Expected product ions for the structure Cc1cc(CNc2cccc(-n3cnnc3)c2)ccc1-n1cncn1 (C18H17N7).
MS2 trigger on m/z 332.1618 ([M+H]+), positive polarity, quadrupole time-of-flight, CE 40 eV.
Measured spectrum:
LARGE [> 30 %]: 160.0746 [C8H8N4+]	305.1518 | MEDIUM [5–30 %]: 118.0656 [C8H8N+]	133.0638	145.0765	172.0875 [C10H10N3+]	290.1411	332.1631 [C18H18N7+] | SMALL [≤ 5 %]: 131.0612	236.1183
